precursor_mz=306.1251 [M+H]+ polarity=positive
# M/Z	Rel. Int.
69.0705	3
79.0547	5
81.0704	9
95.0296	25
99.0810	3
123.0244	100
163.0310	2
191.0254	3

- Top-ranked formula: C15H16FN3O3
- Canonical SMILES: CC(NC(=O)c1noc(-c2ccc(F)cc2)n1)C1CCOC1
- Instrument: Bruker timsTOF Pro 2
- Collision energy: 40 eV
- CCS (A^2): 171.0
